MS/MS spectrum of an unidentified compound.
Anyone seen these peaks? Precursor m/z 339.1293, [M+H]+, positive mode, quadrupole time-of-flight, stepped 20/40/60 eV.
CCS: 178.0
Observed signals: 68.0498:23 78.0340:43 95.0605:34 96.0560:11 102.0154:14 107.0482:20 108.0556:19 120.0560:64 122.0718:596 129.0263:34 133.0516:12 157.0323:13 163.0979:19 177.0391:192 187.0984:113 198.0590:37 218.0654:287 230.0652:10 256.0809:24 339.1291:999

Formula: C13H13F3N8
Smiles: Cc1cc(NC2CCc3ncnn3C2)n2nc(C(F)(F)F)nc2n1
